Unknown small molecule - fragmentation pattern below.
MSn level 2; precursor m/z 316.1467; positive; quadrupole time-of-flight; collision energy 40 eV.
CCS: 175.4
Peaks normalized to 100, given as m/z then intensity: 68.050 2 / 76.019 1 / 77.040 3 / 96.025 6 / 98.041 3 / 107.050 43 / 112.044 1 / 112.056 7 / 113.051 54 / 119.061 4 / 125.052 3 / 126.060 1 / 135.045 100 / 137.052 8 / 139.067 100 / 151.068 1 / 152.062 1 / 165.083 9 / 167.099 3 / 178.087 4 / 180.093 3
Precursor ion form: [M+H]+
Calc. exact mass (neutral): 315.1383
Looking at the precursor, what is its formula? C17H19FN3O2+
Q: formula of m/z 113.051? C5H6FN2+
Elemental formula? C17H18FN3O2
What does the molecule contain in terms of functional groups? carboxylic acid, tertiary amine, aniline nitrogen, benzene ring, pyridine, piperazine, aryl fluoride
Resolved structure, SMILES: O=C(O)c1ccc(CN2CCN(c3ncccc3F)CC2)cc1
Chemical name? 4-{[4-(3-fluoropyridin-2-yl)piperazin-1-yl]methyl}benzoic acid
